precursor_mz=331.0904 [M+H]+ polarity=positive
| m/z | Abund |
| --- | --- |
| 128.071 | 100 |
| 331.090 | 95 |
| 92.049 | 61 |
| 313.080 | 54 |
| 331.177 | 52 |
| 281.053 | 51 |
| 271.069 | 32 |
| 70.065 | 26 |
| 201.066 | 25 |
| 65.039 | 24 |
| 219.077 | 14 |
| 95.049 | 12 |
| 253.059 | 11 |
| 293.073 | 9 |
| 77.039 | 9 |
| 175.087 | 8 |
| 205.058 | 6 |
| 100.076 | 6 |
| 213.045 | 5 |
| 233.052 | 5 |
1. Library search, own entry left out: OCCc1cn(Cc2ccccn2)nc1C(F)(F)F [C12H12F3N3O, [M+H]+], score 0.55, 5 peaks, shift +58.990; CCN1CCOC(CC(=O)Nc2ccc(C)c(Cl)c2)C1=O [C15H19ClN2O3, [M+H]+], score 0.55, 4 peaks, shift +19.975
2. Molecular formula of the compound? C14H13F3N2O4
3. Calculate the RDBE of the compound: 8
4. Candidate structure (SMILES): COC(=O)C(O)(c1c(C)[nH]n(-c2ccccc2)c1=O)C(F)(F)F
5. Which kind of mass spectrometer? Orbitrap ID-X
6. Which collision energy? NCE 20/30/60 merged
